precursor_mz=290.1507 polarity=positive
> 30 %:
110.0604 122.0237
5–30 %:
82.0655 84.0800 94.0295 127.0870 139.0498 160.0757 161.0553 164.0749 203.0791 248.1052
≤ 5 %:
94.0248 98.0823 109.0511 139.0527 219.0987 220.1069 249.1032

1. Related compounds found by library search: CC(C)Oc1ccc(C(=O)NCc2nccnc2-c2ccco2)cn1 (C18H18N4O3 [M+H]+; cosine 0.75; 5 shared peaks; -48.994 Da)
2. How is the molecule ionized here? [M+H-CH3OH]+
3. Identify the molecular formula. C16H23N3O4
4. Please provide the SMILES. C1CCN(C(=O)c2cccnc2OC(C)C)C1(COC)C(N)=O
5. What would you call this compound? 2-(methoxymethyl)-1-[2-(propan-2-yloxy)pyridine-3-carbonyl]pyrrolidine-2-carboxamide
6. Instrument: Bruker timsTOF Pro 2
7. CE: 40 eV
8. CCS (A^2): 163.5
